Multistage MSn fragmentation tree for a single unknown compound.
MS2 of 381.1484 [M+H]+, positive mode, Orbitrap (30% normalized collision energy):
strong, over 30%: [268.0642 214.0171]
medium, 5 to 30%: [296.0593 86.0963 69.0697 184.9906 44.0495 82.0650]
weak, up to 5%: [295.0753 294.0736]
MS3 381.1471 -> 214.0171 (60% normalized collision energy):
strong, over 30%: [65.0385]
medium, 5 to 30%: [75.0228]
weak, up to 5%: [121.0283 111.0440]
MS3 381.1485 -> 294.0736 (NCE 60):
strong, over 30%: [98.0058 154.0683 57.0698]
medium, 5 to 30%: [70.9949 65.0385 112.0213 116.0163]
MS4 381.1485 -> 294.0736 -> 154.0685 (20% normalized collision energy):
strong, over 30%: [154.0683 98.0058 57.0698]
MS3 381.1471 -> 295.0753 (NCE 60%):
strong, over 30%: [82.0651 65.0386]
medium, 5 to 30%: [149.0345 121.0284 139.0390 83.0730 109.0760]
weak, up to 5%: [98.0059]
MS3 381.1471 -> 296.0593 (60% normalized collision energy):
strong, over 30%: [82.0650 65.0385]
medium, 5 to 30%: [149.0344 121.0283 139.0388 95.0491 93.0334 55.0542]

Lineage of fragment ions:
C18H25N2O5S+ -(C10H17NO)-> C8H8NO4S+
C18H25N2O5S+ -(C5H10O)-> C13H15N2O4S+
C18H25N2O5S+ -(C5H11N)-> C13H14NO5S+
Formula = C18H24N2O5S
Smiles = c1cc(S(=O)(=O)N2CCC(C(=O)NC(C)CC=C)CC2)ccc1C(=O)O
